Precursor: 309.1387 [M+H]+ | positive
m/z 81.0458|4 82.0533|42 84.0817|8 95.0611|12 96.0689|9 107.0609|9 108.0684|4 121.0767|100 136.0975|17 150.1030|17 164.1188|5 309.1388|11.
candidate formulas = C14H20N4O2S (+2.4 ppm), C12H25N2O3PS (-3.0 ppm), C12H22FN2O4P (+4.2 ppm), C15H21N2O3P (+7.9 ppm); 33 CHNOPSFCl formulas within 10 ppm
formula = C14H20N4O2S
groups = nitrile, sulfonamide, imidazole
smiles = CN(CC1CCc2nccn2C1)S(=O)(=O)CC1(C#N)CC1
instrument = Bruker timsTOF Pro 2
collision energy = 40 eV
ccs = 165.0
